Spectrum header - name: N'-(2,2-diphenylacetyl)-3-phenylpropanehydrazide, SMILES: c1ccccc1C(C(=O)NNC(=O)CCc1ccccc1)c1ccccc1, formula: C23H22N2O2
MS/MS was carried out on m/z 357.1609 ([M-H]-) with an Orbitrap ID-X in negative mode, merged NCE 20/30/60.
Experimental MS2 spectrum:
Ion m/z	41.9979	131.0492	163.0864	165.0695	167.0852	189.0655	225.1017	357.1585
RelativeIntensity	0.289	0.024	1.000	0.064	0.344	0.546	0.063	0.346
ion	CNO-	C9H7O-	C9H11N2O-	C13H9-	C13H11-	C10H9N2O2-	C14H13N2O-	C23H21N2O2-
